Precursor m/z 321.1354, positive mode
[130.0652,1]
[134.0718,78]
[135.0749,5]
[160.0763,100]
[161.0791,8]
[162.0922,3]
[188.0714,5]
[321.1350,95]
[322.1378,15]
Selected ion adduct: [M+H]+
Monoisotopic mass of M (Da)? 320.1273
Which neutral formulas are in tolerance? C18H16N4O2 (+2.5 ppm), C15H20N4O2S (-8.0 ppm), C12H21ClN4O4 (+9.3 ppm); 50 CHNOPSFCl formulas within 10 ppm
Chemical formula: C18H16N4O2
Annotate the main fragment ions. 188.0714 C11H10NO2+, 162.0922 C10H12NO+, 160.0763 C10H10NO+, 134.0718 C7H8N3+
What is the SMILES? COc1cccc2[nH]cc(CC(=O)Nc3cccc4cn[nH]c34)c12
Instrument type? Bruker timsTOF Pro 2
Collision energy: 20 eV
CCS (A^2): 182.6
